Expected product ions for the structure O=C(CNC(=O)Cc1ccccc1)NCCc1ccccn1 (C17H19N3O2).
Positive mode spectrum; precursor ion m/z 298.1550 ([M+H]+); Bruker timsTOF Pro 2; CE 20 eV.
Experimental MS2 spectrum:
298.155:999 280.144:108 180.114:646 176.071:96 175.087:161 148.076:63 133.076:52 123.092:964 120.080:32 106.065:458
CCS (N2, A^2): 165.8
